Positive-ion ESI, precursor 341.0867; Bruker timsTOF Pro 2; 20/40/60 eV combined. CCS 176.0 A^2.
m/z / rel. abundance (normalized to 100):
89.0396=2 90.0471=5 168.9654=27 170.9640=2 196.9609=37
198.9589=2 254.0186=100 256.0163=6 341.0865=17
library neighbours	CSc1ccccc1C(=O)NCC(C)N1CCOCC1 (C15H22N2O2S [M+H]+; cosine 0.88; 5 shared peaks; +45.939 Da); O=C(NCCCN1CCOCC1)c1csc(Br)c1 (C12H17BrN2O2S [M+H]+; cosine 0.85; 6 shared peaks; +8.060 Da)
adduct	[M+H]+
formula	C15H21BrN2O2
rdbe	6
smiles	N1(CCN(C)C(=O)c2cc(C)cc(Br)c2)CCOCC1
name	3-bromo-N,5-dimethyl-N-[2-(morpholin-4-yl)ethyl]benzamide
